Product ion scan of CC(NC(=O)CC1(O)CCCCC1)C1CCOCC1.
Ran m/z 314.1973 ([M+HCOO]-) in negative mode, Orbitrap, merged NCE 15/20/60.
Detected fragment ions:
-----
44.9979,1.00
58.0293,0.04 <C2H4NO->
170.1188,0.07 <C9H16NO2->
268.1920,0.13 <C15H26NO3->
314.1976,0.02
-----
